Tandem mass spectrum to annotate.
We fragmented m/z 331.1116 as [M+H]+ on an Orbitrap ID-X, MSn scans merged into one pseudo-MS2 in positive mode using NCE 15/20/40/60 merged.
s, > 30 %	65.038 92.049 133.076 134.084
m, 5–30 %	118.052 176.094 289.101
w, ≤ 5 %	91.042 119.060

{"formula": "C17H18N2O3S", "smiles": "CC(=O)N1CCN(S(=O)(=O)c2ccc(C)cc2)c2ccccc21"}
